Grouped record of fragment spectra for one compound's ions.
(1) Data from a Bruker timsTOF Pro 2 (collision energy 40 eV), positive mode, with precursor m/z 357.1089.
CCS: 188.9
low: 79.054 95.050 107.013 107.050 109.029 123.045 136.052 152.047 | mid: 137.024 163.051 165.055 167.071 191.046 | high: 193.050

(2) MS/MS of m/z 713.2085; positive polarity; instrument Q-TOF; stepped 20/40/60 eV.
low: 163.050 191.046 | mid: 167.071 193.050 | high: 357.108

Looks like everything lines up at 356.1016 from 357.1089 as [M+H]+; 356.1006 from 713.2085 as [2M+H]+ neutral.
1. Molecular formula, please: C18H16N2O6
2. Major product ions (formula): from the [2M+H]+ precursor, 357.108 C18H17N2O6+; 191.046 C9H7N2O3+; 167.071 C9H11O3+
3. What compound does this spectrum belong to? 8-methoxy-N-(3-methyl-2-oxo-2,3-dihydro-1,3-benzoxazol-6-yl)-2,3-dihydro-1,4-benzodioxine-6-carboxamide
4. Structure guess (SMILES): O(C)c1cc(C(=O)Nc2ccc3c(c2)oc(=O)n3C)cc2c1OCCO2
